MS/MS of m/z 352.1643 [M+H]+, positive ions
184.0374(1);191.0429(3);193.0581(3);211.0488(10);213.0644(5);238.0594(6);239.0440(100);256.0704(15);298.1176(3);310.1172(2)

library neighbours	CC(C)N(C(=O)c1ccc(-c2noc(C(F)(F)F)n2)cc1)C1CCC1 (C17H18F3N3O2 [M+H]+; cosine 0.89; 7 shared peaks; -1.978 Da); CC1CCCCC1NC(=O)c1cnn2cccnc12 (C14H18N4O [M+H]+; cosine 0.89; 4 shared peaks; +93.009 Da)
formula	C18H20F3N3O
smiles	CC(C)N(C(=O)c1ccc(-n2ccc(C(F)(F)F)n2)cc1)C1CCC1
instrument	Bruker timsTOF Pro 2
collision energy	40 eV
ccs	185.5
